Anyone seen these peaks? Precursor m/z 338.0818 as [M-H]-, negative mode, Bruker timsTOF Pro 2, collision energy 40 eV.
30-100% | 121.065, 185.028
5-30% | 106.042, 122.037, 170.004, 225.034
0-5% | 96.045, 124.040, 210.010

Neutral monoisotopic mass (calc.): 339.0889. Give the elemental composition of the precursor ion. C14H16N3O5S-. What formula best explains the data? C14H17N3O5S. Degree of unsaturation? 8. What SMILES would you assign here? CCOC(=O)c1cc(NS(=O)(=O)c2ccc(OC)cc2C)[nH]n1.
